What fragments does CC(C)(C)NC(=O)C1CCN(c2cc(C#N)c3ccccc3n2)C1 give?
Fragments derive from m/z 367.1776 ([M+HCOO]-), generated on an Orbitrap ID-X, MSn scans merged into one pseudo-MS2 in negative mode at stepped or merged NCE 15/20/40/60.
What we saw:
{"ions": [[44.9976, 100], [140.1079, 13, "C8H14NO-"], [168.0565, 7, "C10H6N3-"], [321.1718, 12, "C19H21N4O-"]]}
